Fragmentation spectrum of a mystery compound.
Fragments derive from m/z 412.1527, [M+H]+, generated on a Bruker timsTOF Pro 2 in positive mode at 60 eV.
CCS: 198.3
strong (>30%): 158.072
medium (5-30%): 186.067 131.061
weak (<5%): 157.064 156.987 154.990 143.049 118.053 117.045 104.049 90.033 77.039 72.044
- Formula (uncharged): C21H22ClN5O2
- Structure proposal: CCN(CC)C(=O)c1ccc(NC(=O)c2cncc(-c3cnn(C)c3)c2)cc1Cl
